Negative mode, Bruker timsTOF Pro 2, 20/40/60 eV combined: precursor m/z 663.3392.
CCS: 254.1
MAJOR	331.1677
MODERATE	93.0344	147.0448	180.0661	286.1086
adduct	[2M-H]-
formula	C18H24N2O4
smiles	C(Cc1ccccc1O)C(=O)N1C(C(=O)N(C)C)CC2OCCC21
name	(3aS,6aS)-4-[3-(2-hydroxyphenyl)propanoyl]-N,N-dimethyl-hexahydro-2H-furo[3,2-b]pyrrole-5-carboxamide
